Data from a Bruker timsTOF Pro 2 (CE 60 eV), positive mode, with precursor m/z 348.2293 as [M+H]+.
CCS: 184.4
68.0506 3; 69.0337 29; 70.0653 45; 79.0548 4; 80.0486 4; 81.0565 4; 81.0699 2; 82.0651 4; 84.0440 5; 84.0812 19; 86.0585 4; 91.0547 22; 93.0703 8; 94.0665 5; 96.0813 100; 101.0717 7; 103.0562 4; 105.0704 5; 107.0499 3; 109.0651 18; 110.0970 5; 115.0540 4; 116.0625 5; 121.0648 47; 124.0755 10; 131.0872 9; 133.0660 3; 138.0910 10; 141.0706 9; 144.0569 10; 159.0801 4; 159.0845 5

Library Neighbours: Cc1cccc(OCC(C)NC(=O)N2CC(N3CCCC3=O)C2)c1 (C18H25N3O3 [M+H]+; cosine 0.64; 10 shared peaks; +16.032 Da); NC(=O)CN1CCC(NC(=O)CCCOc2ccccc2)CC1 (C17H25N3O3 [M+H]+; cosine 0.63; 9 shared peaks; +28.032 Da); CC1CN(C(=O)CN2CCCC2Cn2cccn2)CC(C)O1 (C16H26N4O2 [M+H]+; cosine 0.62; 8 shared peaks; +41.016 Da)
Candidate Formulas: C19H29N3O3 (+3.3 ppm), C17H26FN7 (-3.9 ppm), C14H27F2N7O (-7.2 ppm); 19 CHNOPSFCl formulas within 10 ppm
Formula: C19H29N3O3
Fragments: 121.0648 C8H9O+; 96.0813 C6H10N+; 70.0653 C4H8N+
Diagnostic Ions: 84.0812 = tetrahydropyridinium (piperidine type)
Smiles: CNC(=O)CN1CCC(NC(=O)CCCOc2cccc(C)c2)CC1
